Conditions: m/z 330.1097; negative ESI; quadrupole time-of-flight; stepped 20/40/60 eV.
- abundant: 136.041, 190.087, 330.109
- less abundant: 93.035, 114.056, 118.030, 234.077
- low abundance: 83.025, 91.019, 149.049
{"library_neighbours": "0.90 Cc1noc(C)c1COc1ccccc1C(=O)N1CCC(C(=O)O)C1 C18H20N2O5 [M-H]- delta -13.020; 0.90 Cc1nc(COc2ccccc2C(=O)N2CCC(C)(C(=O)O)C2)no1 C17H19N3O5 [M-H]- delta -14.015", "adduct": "[M-H]-", "neutral_mass": "331.1168", "candidate_formulas": "C16H17N3O5 (+0.5 ppm), C12H24F2NO3PS (-3.9 ppm), C14H22NO6P (-4.5 ppm), C19H19ClFNO (+9.2 ppm); 60 CHNOPSFCl formulas within 10 ppm", "formula": "C16H17N3O5", "fragments": "234.077 C12H12NO4-; 190.087 C11H12NO2-; 136.041 C7H6NO2-; 118.030 C7H4NO-; 93.035 C6H5O-", "rdbe": "10", "smiles": "Cc1nc(COc2ccccc2C(=O)N2CCC(C(=O)O)C2)no1"}
